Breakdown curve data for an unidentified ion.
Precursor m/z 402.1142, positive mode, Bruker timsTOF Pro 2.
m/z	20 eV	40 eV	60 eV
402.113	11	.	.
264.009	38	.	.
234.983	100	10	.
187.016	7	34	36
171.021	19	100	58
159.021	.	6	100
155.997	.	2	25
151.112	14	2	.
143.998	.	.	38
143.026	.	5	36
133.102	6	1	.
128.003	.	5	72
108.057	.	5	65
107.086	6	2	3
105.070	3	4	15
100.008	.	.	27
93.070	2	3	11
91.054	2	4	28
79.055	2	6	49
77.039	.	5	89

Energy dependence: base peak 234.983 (C8H8ClO4S+) at low CE -> 159.021 (C7H8ClO2+) at high CE.
Adduct	[M+H]+
Fragments	264.009 C9H11ClNO4S+, 234.983 C8H8ClO4S+, 171.021 C8H8ClO2+, 159.021 C7H8ClO2+, 151.112 C10H15O+, 143.026 C7H8ClO+, 105.070 C8H9+, 93.070 C7H9+
Formula	C18H24ClNO5S
Smiles	COc1cc(Cl)c(S(=O)(=O)N2CC3(CCOCC3)C2C2CC2)cc1OC
